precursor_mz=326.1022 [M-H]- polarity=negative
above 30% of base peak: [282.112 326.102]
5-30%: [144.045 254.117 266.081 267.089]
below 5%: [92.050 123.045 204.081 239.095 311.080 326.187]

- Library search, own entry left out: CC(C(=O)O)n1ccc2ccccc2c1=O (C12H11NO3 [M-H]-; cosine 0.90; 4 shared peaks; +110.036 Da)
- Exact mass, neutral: 327.1107
- Predicted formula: C18H17NO5
- Label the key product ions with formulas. 282.112 C17H16NO3-, 267.089 C16H13NO3-, 266.081 C16H12NO3-, 254.117 C16H16NO2-, 144.045 C9H6NO-
- Please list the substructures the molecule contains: carboxylic acid; amide; methoxy; benzene ring
- Structure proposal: COc1ccc(C=CC(=O)Nc2ccccc2C(=O)O)cc1OC
- Best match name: tranilast
- Instrument: Orbitrap ID-X
- Which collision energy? NCE 20
